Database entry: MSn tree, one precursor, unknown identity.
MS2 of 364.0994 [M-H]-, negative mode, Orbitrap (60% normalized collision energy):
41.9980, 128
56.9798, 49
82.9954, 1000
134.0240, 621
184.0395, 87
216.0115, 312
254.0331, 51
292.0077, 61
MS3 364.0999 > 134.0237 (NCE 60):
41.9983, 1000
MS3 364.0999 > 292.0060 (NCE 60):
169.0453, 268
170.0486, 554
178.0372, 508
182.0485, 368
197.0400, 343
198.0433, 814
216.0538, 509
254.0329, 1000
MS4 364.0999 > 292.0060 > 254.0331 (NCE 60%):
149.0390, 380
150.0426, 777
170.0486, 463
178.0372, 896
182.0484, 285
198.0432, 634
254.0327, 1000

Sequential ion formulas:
C21H18NO3S- -(C14H14OS)-> C7H4NO2-
Question: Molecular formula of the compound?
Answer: C21H19NO3S
Question: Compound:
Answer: N-[3-[2-(3,4-dimethylphenyl)-2-oxoethoxy]phenyl]thiophene-2-carboxamide
Question: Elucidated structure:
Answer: c1(C)ccc(C(=O)COc2cccc(NC(=O)c3cccs3)c2)cc1C
